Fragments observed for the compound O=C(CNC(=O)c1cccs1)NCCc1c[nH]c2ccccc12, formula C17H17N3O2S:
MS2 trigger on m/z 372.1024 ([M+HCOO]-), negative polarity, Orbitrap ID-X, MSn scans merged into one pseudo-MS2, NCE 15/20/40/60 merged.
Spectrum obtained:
peaks = [(41.998, 28), (44.998, 6), (82.996, 13), (99.020, 100), (242.093, 16), (326.096, 81)]
